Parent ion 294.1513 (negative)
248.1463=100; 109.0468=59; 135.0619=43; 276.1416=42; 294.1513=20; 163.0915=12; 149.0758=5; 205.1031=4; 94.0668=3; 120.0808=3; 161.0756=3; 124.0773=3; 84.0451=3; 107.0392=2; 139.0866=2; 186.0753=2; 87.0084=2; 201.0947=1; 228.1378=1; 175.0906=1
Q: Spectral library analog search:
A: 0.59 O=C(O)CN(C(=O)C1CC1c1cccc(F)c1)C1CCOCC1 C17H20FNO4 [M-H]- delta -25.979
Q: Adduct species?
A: [M-H]-
Q: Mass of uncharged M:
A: 295.1584
Q: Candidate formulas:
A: C16H22FNO3 (+0.7 ppm), C12H21N7S (+2.2 ppm), C16H25NO2S (-6.9 ppm), C14H21F4NO (+9.0 ppm); 18 CHNOPSFCl formulas within 10 ppm
Q: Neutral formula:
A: C16H22FNO3
Q: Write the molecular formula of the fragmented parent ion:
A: C16H21FNO3-
Q: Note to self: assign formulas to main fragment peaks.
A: 276.1416 C16H19FNO2-, 248.1463 C15H19FNO-, 163.0915 C11H12F-, 135.0619 C9H8F-, 109.0468 C7H6F-
Q: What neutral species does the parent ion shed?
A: H2O (water) to 276.1416, CH2O2 (formic acid (or H2O + CO)) to 248.1463
Q: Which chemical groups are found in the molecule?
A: carboxylic acid; alcohol; tertiary amine; benzene ring; piperidine; aryl fluoride
Q: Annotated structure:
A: CC(O)(CN1CCC(Cc2ccc(F)cc2)CC1)C(=O)O
Q: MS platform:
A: Bruker timsTOF Pro 2
Q: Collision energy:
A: 40 eV
Q: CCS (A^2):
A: 177.8
